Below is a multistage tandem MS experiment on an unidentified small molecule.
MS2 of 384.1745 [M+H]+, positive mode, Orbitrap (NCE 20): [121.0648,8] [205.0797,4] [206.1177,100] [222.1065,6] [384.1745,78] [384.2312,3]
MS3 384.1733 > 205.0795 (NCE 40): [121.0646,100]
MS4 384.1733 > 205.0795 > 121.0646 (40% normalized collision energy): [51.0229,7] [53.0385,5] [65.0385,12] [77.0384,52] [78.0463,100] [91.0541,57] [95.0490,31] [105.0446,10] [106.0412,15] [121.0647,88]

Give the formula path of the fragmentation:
C21H26N3O2S+ -(C10H13NO2)-> C11H13N2S+
Question: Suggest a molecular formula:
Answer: C21H25N3O2S
Question: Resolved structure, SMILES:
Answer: COc1ccc(CCC(=O)NCCn2nc(C)c(-c3cccs3)c2C)cc1
